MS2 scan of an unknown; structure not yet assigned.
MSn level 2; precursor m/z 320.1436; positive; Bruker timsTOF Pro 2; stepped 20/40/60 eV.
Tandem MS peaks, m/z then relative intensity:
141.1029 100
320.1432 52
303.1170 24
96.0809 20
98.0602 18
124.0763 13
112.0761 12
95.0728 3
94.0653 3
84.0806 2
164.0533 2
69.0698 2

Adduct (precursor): [M+H]+. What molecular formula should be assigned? C16H21N3O2S. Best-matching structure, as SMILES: NC(=O)C1CCN(CC(=O)N2CCSc3ccccc32)CC1. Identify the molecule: 1-[2-(3,4-dihydro-2H-1,4-benzothiazin-4-yl)-2-oxoethyl]piperidine-4-carboxamide.
